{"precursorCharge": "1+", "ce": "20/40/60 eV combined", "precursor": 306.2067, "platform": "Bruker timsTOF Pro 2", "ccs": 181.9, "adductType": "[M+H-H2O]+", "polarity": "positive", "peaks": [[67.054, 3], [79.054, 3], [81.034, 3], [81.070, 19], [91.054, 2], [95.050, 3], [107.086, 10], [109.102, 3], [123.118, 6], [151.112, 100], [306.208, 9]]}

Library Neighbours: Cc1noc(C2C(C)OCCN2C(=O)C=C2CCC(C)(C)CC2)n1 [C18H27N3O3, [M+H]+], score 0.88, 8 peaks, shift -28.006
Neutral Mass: 323.2097
Formula: C18H29NO4
Groups: carboxylic acid, amide
Smiles: CC1(C)CCC(=CC(=O)NCC(C(=O)O)C2CCOCC2)CC1
